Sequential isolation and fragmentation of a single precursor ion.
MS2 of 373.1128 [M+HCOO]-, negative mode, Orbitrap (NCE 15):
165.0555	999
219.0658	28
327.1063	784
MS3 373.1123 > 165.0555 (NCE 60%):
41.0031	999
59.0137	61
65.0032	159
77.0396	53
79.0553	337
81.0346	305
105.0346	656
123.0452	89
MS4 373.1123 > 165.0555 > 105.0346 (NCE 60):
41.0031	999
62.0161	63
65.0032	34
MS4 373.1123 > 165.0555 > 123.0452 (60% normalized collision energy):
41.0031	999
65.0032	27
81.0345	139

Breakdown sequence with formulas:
C16H21O10- -(C7H12O7)-> C9H9O3- -(C2H4O2)-> C7H5O-
C16H21O10- -(C7H12O7)-> C9H9O3- -(C2H2O)-> C7H7O2-
Q: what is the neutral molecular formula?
C15H20O8
To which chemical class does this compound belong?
Carbohydrates and carbohydrate conjugates
Molecular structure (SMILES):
CC(=O)c1c(C)cc(OC2OC(CO)C(O)C(O)C2O)cc1O
